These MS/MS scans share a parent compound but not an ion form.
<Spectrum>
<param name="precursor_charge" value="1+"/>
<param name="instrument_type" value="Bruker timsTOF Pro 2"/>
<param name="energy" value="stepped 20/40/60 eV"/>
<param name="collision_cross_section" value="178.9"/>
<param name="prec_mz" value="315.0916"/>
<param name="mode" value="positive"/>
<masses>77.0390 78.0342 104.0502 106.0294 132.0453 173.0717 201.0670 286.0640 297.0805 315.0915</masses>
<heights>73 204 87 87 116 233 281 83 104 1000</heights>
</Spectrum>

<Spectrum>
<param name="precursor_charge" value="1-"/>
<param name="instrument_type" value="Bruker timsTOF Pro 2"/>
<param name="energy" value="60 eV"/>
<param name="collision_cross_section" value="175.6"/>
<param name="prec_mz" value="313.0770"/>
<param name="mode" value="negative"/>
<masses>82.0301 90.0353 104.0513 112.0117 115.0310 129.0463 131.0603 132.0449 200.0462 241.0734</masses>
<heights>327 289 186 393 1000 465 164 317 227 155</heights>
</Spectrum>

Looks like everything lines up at 314.0843 from 315.0916 as [M+H]+; 314.0843 from 313.0770 as [M-H]- neutral.
FORMULA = C15H14N4O2S
FRAGMENTS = from the [M-H]- precursor, 200.0462 C10H6N3O2-, 131.0603 C8H7N2-, 129.0463 C8H5N2-, 115.0310 C7H3N2-
SMILES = Cc1cnc(NC(=O)c2cc(C3CC3)nc3onc(C)c23)s1
